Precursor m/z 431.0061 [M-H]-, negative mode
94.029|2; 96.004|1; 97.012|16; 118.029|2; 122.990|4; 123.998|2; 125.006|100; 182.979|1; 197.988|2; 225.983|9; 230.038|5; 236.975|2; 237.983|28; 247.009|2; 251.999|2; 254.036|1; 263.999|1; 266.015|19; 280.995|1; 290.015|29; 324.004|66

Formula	C17H18Cl2N2O3S2
Fragments	324.004 C15H12Cl2NOS-; 125.006 C6H5OS-; 97.012 C5H5S-
Smiles	CS(=O)(=O)NCCc1ccc(C(=O)N2CCc3c(ccc(Cl)c3Cl)C2)s1
Name	N-{2-[5-(5,6-dichloro-1,2,3,4-tetrahydroisoquinoline-2-carbonyl)thiophen-2-yl]ethyl}methanesulfonamide
Instrument	Bruker timsTOF Pro 2
Collision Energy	40 eV
Ccs	193.1
